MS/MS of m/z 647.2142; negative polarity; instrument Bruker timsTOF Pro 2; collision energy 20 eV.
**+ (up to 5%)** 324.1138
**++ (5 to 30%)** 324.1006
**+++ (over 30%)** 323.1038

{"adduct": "[2M-H]-", "formula": "C18H16N2O4"}
